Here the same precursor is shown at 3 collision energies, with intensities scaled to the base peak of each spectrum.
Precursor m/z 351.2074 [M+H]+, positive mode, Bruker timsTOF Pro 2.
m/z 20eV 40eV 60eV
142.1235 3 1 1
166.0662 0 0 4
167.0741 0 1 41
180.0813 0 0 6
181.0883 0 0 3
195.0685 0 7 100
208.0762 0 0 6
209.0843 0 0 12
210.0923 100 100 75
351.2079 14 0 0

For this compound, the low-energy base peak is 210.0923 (C14H12NO+) and the high-energy base peak is 195.0685 (C13H9NO+).
Question: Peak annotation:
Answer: 210.0923 C14H12NO+, 209.0843 C14H11NO+, 195.0685 C13H9NO+, 167.0741 C12H9N+
Question: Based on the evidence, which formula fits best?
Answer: C22H26N2O2
Question: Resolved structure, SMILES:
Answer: Cc1ccc(Nc2ccccc2C(=O)N2CCC3(CCCOC3)C2)cc1
Question: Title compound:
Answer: 4-methyl-N-(2-{7-oxa-2-azaspiro[4.5]decane-2-carbonyl}phenyl)aniline
